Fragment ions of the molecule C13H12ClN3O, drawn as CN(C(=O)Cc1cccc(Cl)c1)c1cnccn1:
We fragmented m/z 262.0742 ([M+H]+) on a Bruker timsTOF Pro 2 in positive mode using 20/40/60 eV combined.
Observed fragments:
30-100%: 110.0718 [C5H8N3+] 125.0154 [C7H6Cl+] | 5-30%: 79.0299 [C4H3N2+] 81.0451 [C4H5N2+] 89.0393 [C7H5+] 90.0466 [C7H6+] 98.9998 166.0424 [C9H9ClN+] 262.0749 [C13H13ClN3O+] | 0-5%: 69.0449 82.0532 95.0491 97.0408 108.0567
